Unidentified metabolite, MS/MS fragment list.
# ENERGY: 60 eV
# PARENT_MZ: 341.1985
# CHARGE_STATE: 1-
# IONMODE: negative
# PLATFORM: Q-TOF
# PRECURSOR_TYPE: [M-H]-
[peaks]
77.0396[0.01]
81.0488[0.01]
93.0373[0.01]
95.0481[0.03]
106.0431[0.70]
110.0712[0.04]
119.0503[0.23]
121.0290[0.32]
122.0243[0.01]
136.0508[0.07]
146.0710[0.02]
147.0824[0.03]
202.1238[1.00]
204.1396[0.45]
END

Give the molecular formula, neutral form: C19H26N4O2
Predicted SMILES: Cc1cc(NC(=O)N2CCC(CCc3ccc(O)cc3)CC2)n(C)n1
